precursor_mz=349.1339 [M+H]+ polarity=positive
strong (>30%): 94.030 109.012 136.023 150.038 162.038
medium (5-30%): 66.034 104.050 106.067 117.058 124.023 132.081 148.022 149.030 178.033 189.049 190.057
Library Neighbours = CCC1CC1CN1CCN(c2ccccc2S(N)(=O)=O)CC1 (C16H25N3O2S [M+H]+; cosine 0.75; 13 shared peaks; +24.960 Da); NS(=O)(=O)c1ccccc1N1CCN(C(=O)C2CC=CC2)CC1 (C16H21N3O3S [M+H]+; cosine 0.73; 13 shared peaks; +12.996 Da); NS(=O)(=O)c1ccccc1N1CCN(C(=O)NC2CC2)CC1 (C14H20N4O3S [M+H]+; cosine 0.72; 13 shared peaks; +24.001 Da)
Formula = C16H20N4O3S
Fragments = 150.038 C8H8NS+; 136.023 C7H6NS+; 94.030 C5H4NO+
Smiles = CNS(=O)(=O)c1ccccc1N1CCN(C(=O)c2ccc[nH]2)CC1
Instrument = Bruker timsTOF Pro 2
Collision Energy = 60 eV
Ccs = 179.9
